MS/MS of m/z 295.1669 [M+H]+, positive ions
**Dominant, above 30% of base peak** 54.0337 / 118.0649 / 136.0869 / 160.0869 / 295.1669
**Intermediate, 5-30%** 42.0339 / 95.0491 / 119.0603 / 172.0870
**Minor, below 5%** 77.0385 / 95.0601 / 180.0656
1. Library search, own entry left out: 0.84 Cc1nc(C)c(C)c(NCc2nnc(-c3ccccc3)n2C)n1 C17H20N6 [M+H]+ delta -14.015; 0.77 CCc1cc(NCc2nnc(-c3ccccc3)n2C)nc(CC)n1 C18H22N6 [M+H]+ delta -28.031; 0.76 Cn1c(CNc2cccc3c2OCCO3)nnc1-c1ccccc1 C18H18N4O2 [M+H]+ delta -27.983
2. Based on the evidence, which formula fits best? C16H18N6
3. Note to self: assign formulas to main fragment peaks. 172.0870 C10H10N3+, 160.0869 C9H10N3+, 136.0869 C7H10N3+, 119.0603 C7H7N2+, 95.0601 C5H7N2+
4. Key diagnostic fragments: 77.0385 = phenyl
5. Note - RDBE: 11
6. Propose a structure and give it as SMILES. Cc1cc(NCc2nnc(-c3ccccc3)n2C)nc(C)n1
7. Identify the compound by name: 2,6-dimethyl-N-[(4-methyl-5-phenyl-4H-1,2,4-triazol-3-yl)methyl]pyrimidin-4-amine
8. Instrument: Orbitrap ID-X, MSn scans merged into one pseudo-MS2
9. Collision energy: merged NCE 20/30/40/60
